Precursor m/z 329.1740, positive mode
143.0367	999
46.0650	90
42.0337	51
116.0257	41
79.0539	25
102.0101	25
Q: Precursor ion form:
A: [M+H]+
Q: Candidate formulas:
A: C15H25ClN4O2 (+0.4 ppm), C14H25N4O3P (+0.9 ppm), C12H26ClFN4O3 (-3.1 ppm), C11H23F3N6S (+3.1 ppm); 19 CHNOPSFCl formulas within 5 ppm
Q: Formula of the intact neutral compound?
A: C15H25ClN4O2
Q: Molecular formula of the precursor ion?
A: C15H26ClN4O2+
Q: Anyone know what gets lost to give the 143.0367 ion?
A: C9H18N2O2
Q: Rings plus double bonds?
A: 5
Q: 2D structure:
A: Cc1nn(CC(=O)NC(CC(C)C)C(=O)N(C)C)c(C)c1Cl
Q: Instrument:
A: Orbitrap ID-X
Q: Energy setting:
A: NCE 60
